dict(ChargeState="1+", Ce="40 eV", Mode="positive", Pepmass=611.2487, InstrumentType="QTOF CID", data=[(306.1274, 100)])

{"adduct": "[2M+H]+", "formula": "C15H19N3O2S"}
